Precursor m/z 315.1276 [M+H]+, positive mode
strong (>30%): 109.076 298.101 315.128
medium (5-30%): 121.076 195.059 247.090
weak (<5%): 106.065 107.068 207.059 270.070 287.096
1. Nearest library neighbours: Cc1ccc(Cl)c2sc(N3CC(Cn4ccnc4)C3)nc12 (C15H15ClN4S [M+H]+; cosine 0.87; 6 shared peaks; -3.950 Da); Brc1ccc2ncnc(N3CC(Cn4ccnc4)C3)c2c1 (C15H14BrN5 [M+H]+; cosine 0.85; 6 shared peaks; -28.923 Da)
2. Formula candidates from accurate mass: C10H17F3N4O4 (+0.4 ppm), C16H18N4OS (+0.6 ppm), C12H23FO6S (+1.2 ppm); 22 CHNOPSFCl formulas within 5 ppm
3. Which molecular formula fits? C16H18N4OS
4. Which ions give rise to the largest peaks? 298.101 C16H16N3OS+; 270.070 C14H12N3OS+; 247.090 C13H15N2OS+; 207.059 C10H11N2OS+; 195.059 C9H11N2OS+; 121.076 C7H9N2+; 109.076 C6H9N2+; 106.065 C7H8N+
5. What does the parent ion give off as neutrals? H3N (ammonia) to 298.101
6. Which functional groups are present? benzene ring, imidazole, thiazole
7. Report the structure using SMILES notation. CCOc1ccc2nc(N3CC(Cn4ccnc4)C3)sc2c1
8. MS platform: Orbitrap ID-X
9. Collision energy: NCE 20%
